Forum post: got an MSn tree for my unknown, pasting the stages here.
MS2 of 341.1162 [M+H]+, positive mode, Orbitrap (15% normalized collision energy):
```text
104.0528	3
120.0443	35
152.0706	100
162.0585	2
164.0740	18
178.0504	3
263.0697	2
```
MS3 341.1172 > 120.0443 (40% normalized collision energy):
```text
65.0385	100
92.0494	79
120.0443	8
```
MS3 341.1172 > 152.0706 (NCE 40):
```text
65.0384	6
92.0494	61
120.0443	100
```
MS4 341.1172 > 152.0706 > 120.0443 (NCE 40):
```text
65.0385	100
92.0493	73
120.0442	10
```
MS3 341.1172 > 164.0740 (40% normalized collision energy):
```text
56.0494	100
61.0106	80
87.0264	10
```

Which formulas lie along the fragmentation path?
C15H21N2O5S+ -(C8H15NO4S)-> C7H6NO+
C15H21N2O5S+ -(C7H11NO3S)-> C8H10NO2+ -(CH4O)-> C7H6NO+
C15H21N2O5S+ -(C9H7NO3)-> C6H14NO2S+
Which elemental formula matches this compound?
C15H20N2O5S
Chemical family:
Organic acids and derivatives > Carboxylic acids and derivatives > Amino acids, peptides, and analogues
Propose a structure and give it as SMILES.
COC(=O)c1ccccc1NC(=O)NC(CCSC)C(=O)OC
